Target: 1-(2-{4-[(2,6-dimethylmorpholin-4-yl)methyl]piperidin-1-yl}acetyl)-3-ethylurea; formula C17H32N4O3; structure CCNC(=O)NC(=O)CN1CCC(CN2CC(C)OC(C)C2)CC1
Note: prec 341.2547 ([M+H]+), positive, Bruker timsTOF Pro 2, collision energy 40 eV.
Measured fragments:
Tall (above 30% of base peak) | 155.1187 [C8H15N2O+], 181.0977 [C9H13N2O2+]
Medium (5-30%) | 110.0969 [C7H12N+], 196.1704 [C12H22NO+]
Short (below 5%) | 112.1128 [C7H14N+], 128.1073 [C7H14NO+], 138.0919 [C8H12NO+], 153.1028 [C8H13N2O+]
